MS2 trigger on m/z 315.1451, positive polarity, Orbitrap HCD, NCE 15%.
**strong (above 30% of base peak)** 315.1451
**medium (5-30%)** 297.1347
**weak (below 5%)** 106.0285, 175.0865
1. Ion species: [M+H]+
2. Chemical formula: C16H18N4O3
3. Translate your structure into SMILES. n1(C)cc(C2CC(C(=O)O)CN(C(=O)c3ccncc3)C2)cn1
